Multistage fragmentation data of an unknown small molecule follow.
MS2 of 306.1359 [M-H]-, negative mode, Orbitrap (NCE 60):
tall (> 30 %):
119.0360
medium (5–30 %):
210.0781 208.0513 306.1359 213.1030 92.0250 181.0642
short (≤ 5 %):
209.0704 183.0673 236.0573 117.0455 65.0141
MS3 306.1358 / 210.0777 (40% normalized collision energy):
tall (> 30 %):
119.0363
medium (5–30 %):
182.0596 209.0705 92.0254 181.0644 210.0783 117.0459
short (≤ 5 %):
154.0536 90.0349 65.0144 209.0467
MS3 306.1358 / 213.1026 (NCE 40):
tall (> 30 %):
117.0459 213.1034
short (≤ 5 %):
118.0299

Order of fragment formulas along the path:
C17H16N5O-, minus C6H8O gives C11H8N5-
Q: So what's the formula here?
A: C17H17N5O
Q: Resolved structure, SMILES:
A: O=C(Nc1cccc(-c2ccc3nncn3n2)c1)C1CCCC1
